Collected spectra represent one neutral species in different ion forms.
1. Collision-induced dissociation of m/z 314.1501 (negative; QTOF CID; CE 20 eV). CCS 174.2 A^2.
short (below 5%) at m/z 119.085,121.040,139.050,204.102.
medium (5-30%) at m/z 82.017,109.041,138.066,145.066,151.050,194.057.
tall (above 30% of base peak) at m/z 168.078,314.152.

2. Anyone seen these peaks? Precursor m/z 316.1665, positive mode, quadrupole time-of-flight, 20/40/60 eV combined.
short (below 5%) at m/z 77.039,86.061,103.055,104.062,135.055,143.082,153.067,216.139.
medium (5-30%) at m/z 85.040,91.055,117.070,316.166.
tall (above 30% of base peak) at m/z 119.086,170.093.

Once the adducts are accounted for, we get 315.1574 from 314.1501 as [M-H]-; 315.1592 from 316.1665 as [M+H]+.
{"formula": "C17H21N3O3", "fragments": "from the [M+H]+ precursor, 170.093 C7H12N3O2+; 119.086 C9H11+; 117.070 C9H9+; 91.055 C7H7+; 85.040 C3H5N2O+", "smiles": "Cc1ccc(C)c(CC(=O)NC2COCC2Oc2cn[nH]c2)c1"}
